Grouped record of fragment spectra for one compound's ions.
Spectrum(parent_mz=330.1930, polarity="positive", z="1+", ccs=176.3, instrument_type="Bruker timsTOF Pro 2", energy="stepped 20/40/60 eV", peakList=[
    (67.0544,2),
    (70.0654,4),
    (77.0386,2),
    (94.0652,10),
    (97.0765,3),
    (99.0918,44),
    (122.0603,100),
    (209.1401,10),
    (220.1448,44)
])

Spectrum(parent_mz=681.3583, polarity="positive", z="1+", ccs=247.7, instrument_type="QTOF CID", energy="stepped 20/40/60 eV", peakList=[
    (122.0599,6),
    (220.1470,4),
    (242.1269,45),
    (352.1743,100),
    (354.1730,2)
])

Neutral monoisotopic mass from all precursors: 329.1857 from 330.1930 as [M+H]+; 329.1845 from 681.3583 as [2M+Na]+.
formula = C17H23N5O2
fragments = from the [2M+Na]+ precursor, 352.1743 C17H23N5NaO2+; 242.1269 C12H17N3NaO+; 122.0599 C7H8NO+
name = 2-(3-cyclopropyl-1,2,4-oxadiazol-5-yl)-4-(3,5-dimethyl-1H-pyrrole-2-carbonyl)-1-methylpiperazine
smiles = Cc1cc(C)c(C(=O)N2CCN(C)C(c3nc(C4CC4)no3)C2)[nH]1
